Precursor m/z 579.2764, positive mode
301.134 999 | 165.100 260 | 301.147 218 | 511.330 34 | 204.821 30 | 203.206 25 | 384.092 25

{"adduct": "[2M+Na]+", "formula": "C15H19FN2O2", "precursor_ion": "C30H38F2N4NaO4+", "smiles": "CN(C)C(=O)C1CCCN1C(=O)Cc1ccccc1F", "name": "1-[2-(2-fluorophenyl)acetyl]-N,N-dimethylpyrrolidine-2-carboxamide", "instrument": "Bruker timsTOF Pro 2", "collision_energy": "60 eV", "ccs": "222.1"}
